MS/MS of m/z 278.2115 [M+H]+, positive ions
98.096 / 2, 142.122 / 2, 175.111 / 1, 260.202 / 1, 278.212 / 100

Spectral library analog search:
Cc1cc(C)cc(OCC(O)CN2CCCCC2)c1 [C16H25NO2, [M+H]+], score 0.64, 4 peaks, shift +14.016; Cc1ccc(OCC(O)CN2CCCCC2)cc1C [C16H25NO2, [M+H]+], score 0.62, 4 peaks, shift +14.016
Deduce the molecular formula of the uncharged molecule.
C17H27NO2
Tentative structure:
c1cc(OCC(O)CN2CCCCC2)ccc1CCC
MS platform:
Orbitrap ID-X
Collision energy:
20% (normalized)
